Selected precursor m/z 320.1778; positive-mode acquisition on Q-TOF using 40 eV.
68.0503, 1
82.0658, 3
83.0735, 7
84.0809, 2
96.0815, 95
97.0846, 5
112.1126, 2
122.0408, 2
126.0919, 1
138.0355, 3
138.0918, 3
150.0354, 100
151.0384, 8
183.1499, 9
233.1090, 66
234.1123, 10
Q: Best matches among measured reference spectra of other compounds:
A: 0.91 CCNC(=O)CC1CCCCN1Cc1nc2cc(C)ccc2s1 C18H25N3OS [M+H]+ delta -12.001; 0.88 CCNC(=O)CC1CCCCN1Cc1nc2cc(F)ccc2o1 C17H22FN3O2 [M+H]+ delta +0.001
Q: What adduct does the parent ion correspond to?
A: [M+H]+
Q: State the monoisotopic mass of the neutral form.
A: 319.1696
Q: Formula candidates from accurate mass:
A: C10H22FN9S (+0.7 ppm), C17H22FN3O2 (+2.9 ppm), C14H23F6N (-9.2 ppm); 24 CHNOPSFCl formulas within 10 ppm
Q: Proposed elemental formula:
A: C17H22FN3O2
Q: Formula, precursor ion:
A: C17H23FN3O2+
Q: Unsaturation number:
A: 8
Q: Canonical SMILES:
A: CCNC(=O)CC1CCCCN1Cc1nc2ccc(F)cc2o1
Q: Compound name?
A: N-ethyl-2-{1-[(6-fluoro-1,3-benzoxazol-2-yl)methyl]piperidin-2-yl}acetamide
